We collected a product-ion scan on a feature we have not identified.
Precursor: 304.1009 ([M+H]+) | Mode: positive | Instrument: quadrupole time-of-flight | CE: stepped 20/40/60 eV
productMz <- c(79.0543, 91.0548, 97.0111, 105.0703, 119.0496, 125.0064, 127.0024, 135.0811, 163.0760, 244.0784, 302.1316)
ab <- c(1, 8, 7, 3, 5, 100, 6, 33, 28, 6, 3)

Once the [M+H]+ adduct is accounted for, M = 304.1009 - 1.0073 = 303.0936 Da.
Accurate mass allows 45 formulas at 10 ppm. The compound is C16H17NO3S (+2.3 ppm, 9 rings plus double bonds).
Given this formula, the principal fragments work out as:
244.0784 C14H14NOS+, loss of C2H4O2
163.0760 C10H11O2+, loss of C6H7NOS
135.0811 C9H11O+, loss of C7H7NO2S
125.0064 C6H5OS+, loss of C10H13NO2
119.0496 C8H7O+, loss of C8H11NO2S
97.0111 C5H5S+, loss of C11H13NO3
91.0548 C7H7+, loss of C9H11NO3S; benzyl/tropylium
Substructures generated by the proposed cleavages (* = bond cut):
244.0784 *C(NC(=O)c1ccc(C)s1)c1ccc(C)cc1
163.0760 *C(C(=O)OC)c1ccc(C)cc1
135.0811 *C(=O)C(*)c1ccc(C)cc1
125.0064 *C(=O)c1ccc(C)s1
Candidate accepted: COC(=O)C(NC(=O)c1ccc(C)s1)c1ccc(C)cc1, C16H17NO3S.
